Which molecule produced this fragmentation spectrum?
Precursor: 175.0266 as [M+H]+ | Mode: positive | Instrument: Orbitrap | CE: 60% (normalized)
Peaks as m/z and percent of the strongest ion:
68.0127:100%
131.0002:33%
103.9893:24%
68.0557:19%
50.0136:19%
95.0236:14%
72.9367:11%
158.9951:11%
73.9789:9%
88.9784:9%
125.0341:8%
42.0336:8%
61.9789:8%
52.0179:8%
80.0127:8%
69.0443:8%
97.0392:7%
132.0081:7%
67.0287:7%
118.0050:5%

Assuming [M+H]+, subtracting the adduct gives 175.0266 - 1.0073 = 174.0193 Da for the neutral.
2 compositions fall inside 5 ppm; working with C6H7ClN2O2 (-1.6 ppm; RDBE 4).
Main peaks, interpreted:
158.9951 C5H4ClN2O2+, loss of CH4
132.0081 C4H5ClN2O+, loss of C2H3O
131.0002 C4H4ClN2O+, loss of C2H4O
125.0341 C5H5N2O2+, loss of CH3Cl
97.0392 C4H5N2O+, loss of C2H3ClO
95.0236 C4H3N2O+, loss of C2H5ClO
Assigned: 6-CHLORO-3,4-DIMETHOXYPYRIDAZINE / C6H7ClN2O2 / COc1cc(Cl)nnc1OC
